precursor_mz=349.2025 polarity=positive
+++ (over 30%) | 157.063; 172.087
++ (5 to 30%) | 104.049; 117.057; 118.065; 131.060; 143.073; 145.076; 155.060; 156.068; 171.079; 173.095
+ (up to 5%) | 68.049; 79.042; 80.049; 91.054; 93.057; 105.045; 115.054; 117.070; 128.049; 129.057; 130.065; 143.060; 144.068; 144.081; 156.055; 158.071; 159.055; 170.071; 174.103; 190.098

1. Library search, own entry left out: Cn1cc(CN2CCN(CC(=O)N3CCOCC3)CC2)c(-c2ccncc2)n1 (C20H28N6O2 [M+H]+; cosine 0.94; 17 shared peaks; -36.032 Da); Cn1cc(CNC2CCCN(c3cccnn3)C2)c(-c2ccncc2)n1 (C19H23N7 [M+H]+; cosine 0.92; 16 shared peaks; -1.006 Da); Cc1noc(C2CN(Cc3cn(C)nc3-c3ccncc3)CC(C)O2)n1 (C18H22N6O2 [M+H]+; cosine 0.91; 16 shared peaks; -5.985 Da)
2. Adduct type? [M+H]+
3. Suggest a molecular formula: C21H24N4O
4. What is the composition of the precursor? C21H25N4O+
5. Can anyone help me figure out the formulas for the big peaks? 172.087 C10H10N3+, 157.063 C9H7N3+, 156.068 C10H8N2+, 155.060 C10H7N2+, 143.073 C10H9N+, 118.065 C8H8N+, 117.057 C8H7N+, 104.049 C7H6N+
6. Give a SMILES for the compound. Cn1cc(CNCC2(O)CCCc3ccccc32)c(-c2ccncc2)n1
7. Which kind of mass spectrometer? Orbitrap ID-X
8. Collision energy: NCE 60
